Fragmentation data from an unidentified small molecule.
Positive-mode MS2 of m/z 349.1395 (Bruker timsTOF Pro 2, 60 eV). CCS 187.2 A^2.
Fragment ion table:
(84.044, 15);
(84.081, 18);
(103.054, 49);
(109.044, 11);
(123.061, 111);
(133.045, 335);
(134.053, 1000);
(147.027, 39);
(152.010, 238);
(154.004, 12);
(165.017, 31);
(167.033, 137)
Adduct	[M+H]+
Formula	C18H21FN2O2S
Groups	amide; lactam; thioether; benzene ring; aryl fluoride
Name	1-(cyclopropylmethyl)-N-(8-fluoro-3,4-dihydro-2H-1-benzothiopyran-4-yl)-5-oxopyrrolidine-3-carboxamide
Smiles	O=C(NC1CCSc2c(F)cccc21)C1CC(=O)N(CC2CC2)C1
